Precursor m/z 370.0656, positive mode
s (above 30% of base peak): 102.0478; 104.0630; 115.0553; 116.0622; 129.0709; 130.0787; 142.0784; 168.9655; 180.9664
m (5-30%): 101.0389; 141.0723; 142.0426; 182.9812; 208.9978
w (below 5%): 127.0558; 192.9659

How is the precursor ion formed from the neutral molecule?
[M+H]+
neutral_monoisotopic_mass:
369.0576
Suggest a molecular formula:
C16H20BrNO4
Elucidated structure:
C1(C(=O)N(C)CCC(=O)O)(c2cccc(Br)c2)CCOCC1
Instrument:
Bruker timsTOF Pro 2
Energy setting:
60 eV
CCS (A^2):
172.3
